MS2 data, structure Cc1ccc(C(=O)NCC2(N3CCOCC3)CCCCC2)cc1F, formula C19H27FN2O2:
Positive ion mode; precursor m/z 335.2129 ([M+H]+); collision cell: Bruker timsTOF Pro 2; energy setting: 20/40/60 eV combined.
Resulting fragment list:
Product m/z|rel_int|Annotation
335.213|51|C19H28FN2O2+
248.145|65|C15H19FNO+
166.067|2|C9H9FNO+
154.067|14|C8H9FNO+
137.040|100|C8H6FO+
111.061|8|C7H8F+
109.045|34|C7H6F+
95.086|19|C7H11+
88.076|29|C4H10NO+
83.029|4|
67.054|4|C5H7+
